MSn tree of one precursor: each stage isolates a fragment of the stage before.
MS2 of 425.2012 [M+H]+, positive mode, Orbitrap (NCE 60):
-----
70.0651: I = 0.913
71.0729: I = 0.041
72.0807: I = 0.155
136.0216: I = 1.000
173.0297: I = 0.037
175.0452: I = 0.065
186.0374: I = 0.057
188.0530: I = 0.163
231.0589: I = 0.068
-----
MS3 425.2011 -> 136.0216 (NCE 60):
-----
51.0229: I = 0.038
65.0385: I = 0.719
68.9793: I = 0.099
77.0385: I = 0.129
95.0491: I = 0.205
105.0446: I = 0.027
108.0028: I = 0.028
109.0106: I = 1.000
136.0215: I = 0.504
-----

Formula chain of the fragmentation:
C23H29N4O2S+ -(C16H23N3O2)-> C7H6NS+
Elemental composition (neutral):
C23H28N4O2S
Structure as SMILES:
CN(C)CCOc1cccc(CNC(=O)N2CCCC2c2nc3ccccc3s2)c1
